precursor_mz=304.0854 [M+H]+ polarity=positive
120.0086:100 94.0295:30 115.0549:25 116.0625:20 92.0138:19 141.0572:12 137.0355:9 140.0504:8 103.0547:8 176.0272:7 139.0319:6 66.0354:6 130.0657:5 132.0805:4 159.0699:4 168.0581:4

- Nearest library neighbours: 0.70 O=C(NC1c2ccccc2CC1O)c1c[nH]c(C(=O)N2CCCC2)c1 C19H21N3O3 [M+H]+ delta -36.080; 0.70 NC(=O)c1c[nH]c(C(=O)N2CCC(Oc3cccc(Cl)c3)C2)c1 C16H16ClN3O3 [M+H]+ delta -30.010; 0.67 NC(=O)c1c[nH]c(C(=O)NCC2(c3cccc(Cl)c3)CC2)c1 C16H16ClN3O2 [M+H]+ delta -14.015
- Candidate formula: C15H14ClN3O2
- Precursor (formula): C15H15ClN3O2+
- Inferred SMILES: NC(=O)c1c[nH]c(C(=O)N2CCc3c(Cl)cccc3C2)c1
- Which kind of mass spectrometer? Bruker timsTOF Pro 2
- Collision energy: 60 eV
- Collision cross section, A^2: 178.6
